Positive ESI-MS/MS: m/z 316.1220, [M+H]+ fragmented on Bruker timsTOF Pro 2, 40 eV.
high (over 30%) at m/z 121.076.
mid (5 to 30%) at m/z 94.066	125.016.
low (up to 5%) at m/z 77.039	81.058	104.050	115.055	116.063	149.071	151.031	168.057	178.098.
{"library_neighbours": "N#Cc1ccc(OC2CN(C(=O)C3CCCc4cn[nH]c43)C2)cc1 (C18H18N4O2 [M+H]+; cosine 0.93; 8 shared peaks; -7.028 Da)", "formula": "C17H18ClN3O", "smiles": "O=C(C1CCCc2[nH]ncc21)N1CC(c2cccc(Cl)c2)C1"}
